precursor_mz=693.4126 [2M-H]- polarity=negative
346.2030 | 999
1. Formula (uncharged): C20H29NO4
2. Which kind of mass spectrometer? Bruker timsTOF Pro 2
3. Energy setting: 40 eV
4. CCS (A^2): 263.1
